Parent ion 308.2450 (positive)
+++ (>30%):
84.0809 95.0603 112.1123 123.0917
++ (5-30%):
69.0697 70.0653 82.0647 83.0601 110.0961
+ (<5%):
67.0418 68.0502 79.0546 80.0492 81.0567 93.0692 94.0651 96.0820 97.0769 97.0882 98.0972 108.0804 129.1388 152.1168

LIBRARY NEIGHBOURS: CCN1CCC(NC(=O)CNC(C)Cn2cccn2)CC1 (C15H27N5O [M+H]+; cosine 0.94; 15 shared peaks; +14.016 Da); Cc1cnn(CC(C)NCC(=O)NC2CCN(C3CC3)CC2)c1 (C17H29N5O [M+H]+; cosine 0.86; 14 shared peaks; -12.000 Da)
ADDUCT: [M+H]+
FORMULA: C16H29N5O
FRAGMENTS: 123.0917 C7H11N2+, 112.1123 C7H14N+, 110.0961 C7H12N+, 95.0603 C5H7N2+, 84.0809 C5H10N+, 83.0601 C4H7N2+, 82.0647 C5H8N+, 70.0653 C4H8N+
GROUPS: amide; secondary amine; tertiary amine; piperidine; pyrazole
SMILES: c1nn(CC(C)NCC(=O)NC2CCN(CC)CC2)cc1C
NAME: N-(1-ethylpiperidin-4-yl)-2-{[1-(4-methyl-1H-pyrazol-1-yl)propan-2-yl]amino}acetamide
INSTRUMENT: Bruker timsTOF Pro 2
COLLISION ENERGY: 60 eV
CCS: 175.7
